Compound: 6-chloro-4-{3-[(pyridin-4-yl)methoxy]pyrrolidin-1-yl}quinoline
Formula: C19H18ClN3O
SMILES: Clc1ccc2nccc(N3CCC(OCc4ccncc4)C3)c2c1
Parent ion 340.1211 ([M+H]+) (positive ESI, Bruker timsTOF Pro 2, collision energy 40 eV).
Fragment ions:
strong (>30%): 191.0377 [C10H8ClN2+] 231.0690 [C13H12ClN2+] 340.1218 [C19H19ClN3O+]
medium (5-30%): 108.0452 [C6H6NO+] 205.0534 [C11H10ClN2+] 247.0637 [C13H12ClN2O+]
weak (<5%): 164.0270 [C9H7ClN+] 195.0929
